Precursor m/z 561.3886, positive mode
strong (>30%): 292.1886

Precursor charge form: [2M+Na]+. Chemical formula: C15H27NO3. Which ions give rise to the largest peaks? 292.1886 C15H27NNaO3+. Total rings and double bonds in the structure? 3. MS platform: Bruker timsTOF Pro 2. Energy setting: stepped 20/40/60 eV. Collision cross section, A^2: 244.0.
